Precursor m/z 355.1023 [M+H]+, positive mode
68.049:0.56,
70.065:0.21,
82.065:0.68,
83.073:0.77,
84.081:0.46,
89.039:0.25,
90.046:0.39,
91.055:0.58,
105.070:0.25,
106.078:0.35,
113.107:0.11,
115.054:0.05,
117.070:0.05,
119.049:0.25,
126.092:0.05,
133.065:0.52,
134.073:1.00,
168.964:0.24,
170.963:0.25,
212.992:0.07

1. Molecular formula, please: C16H23BrN2O2
2. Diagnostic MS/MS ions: 84.081 = tetrahydropyridinium (piperidine type)
3. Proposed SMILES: CNC1CCN(C(=O)C(C)Oc2ccc(C)cc2Br)CC1
4. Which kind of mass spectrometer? Bruker timsTOF Pro 2
5. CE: 60 eV
6. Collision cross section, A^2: 170.5
